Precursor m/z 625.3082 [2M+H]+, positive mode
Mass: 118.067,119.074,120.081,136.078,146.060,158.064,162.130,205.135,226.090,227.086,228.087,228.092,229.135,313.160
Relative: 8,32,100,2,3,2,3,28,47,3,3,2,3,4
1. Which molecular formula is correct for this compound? C15H24N2O3S
2. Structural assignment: c1ccc(NCC(=O)NCCC)cc1CS(=O)(=O)C(C)C
3. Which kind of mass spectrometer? Bruker timsTOF Pro 2
4. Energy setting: 60 eV
5. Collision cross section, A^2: 243.1
